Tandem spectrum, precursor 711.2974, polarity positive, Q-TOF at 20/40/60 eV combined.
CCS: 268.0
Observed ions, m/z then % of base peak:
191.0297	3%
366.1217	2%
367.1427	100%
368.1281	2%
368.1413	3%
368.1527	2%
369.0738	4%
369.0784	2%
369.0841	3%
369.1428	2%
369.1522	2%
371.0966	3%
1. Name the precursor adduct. [2M+Na]+
2. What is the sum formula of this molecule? C19H21FN2O3
3. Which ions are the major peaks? 367.1427 C19H21FN2NaO3+
